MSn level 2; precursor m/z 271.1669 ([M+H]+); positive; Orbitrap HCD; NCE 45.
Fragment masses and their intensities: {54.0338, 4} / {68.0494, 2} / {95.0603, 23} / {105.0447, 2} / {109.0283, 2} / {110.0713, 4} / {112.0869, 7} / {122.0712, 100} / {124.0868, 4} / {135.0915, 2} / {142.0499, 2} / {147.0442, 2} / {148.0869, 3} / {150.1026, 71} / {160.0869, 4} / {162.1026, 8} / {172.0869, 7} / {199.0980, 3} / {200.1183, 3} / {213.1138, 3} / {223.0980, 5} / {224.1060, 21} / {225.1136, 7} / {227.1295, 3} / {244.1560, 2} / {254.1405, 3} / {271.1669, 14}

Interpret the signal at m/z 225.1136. C13H13N4+
Suggest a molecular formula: C14H18N6
Functional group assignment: pyrazole; pyrimidine
Best-matching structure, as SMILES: Cn1nc(N)c2c1CN(c1ncnc3c1CCCC3)C2
Compound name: 1-methyl-5-(5,6,7,8-tetrahydroquinazolin-4-yl)-1H,4H,5H,6H-pyrrolo[3,4-c]pyrazol-3-amine
